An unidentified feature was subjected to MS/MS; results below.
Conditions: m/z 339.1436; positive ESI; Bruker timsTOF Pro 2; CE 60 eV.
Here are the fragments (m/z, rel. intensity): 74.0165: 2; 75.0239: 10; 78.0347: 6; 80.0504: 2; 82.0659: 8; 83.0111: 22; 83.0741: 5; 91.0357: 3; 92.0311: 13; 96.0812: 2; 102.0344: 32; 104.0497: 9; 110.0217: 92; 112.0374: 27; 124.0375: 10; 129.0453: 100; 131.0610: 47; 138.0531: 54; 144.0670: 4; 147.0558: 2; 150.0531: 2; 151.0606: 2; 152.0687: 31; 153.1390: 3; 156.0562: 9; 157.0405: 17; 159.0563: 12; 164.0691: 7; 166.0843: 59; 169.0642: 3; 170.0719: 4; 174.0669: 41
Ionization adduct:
[M+H]+
Neutral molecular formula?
C16H17F3N4O
Functional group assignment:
amide; tertiary amine; pyridine; piperidine; trifluoromethyl
Structure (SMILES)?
O=C(NC1CCCN(CC(F)(F)F)C1)c1ccnc2ccncc12
So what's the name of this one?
N-[1-(2,2,2-trifluoroethyl)piperidin-3-yl]-1,6-naphthyridine-4-carboxamide
